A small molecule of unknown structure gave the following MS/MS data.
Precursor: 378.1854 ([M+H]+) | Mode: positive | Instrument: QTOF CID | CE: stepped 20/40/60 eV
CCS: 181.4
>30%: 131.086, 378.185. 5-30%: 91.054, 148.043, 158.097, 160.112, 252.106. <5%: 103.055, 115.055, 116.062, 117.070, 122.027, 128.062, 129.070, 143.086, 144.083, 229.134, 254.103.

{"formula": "C19H27N3O3S", "smiles": "CCS(=O)(=O)N1CCC(c2ccccc2)(c2nc(C(C)(C)C)no2)CC1", "name": "4-(3-tert-butyl-1,2,4-oxadiazol-5-yl)-1-(ethanesulfonyl)-4-phenylpiperidine"}
